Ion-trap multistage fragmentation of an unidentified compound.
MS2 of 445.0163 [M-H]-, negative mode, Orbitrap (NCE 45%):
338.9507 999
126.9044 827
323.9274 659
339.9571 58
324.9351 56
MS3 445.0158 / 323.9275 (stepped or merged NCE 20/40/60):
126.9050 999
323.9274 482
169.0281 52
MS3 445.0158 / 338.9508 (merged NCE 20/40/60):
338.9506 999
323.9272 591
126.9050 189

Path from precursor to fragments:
C18H14IN4O2-, minus C8H11N gives C10H3IN3O2-
C18H14IN4O2-, minus C7H8N gives C11H6IN3O2-
Q: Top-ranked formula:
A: C18H15IN4O2
Q: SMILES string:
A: COc1cc2c(cc1I)ncc1[nH]c(=O)n(C(C)c3ccccn3)c12
